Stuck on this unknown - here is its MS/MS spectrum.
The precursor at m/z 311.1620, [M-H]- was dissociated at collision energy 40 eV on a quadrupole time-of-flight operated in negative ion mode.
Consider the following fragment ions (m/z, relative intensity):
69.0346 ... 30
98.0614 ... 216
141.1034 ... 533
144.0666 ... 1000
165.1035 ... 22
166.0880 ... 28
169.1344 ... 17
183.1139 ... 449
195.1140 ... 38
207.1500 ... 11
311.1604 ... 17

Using [M-H]-, the arithmetic 311.1620 + 1.0073 gives 312.1693 Da for M.
Of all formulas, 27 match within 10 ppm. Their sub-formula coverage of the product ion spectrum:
C15H24N2O5 +2.4 ppm, 100%
C13H21FN6O2 -5.5 ppm, 100%
C14H25N4O2P -7.2 ppm, 100%
Result: C15H24N2O5 (+2.4 ppm, RDBE 5). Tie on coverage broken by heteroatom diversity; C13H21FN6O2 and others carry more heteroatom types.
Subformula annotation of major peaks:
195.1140 C10H15N2O2-, loss of C5H8O3
183.1139 C9H15N2O2-, loss of C6H8O3
144.0666 C6H10NO3-, loss of C9H13NO2
141.1034 C7H13N2O-, loss of C8H10O4
98.0614 C5H8NO-, loss of C10H15NO4
Which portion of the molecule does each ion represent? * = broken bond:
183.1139 *N(*)C(=O)C(NC(C)=O)C1CCCC1
144.0666 *N1CCC(O)(C(=O)O)CC1
98.0614 *N1CCC(*)(O)CC1
Identified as CC(=O)NC(C(=O)N1CCC(O)(C(=O)O)CC1)C1CCCC1 (molecular formula C15H24N2O5).
